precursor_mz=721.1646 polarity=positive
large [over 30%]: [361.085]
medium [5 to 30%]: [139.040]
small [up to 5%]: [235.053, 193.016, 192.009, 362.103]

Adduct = [2M+H]+
Formula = C17H16N2O5S
Smiles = C1(=O)CSc2ccc(C(=O)N(C)Cc3cc(C(=O)O)c(C)o3)cc2N1
Name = 2-methyl-5-{[N-methyl-1-(3-oxo-3,4-dihydro-2H-1,4-benzothiazin-6-yl)formamido]methyl}furan-3-carboxylic acid
Instrument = Bruker timsTOF Pro 2
Collision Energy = 20 eV
Ccs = 250.4
